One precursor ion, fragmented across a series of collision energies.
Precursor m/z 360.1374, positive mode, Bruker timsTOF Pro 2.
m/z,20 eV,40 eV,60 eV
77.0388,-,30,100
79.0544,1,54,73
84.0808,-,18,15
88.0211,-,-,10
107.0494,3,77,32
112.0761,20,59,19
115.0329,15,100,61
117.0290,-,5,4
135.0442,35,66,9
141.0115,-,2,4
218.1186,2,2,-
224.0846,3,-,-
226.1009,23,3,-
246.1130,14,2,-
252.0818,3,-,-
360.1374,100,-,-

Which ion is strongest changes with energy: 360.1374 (C18H22N3O3S+) at the low end, 77.0388 (C6H5+) at the high end.
{"adduct": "[M+H]+", "fragments": "246.1130 C14H16NO3+, 226.1009 C10H16N3OS+, 135.0442 C8H7O2+, 115.0329 C4H7N2S+, 112.0761 C6H10NO+, 107.0494 C7H7O+, 84.0808 C5H10N+, 79.0544 C6H7+", "formula": "C18H21N3O3S", "smiles": "Cc1csc(NC(=O)C2CCN(C(=O)C3CC3c3ccco3)CC2)n1"}
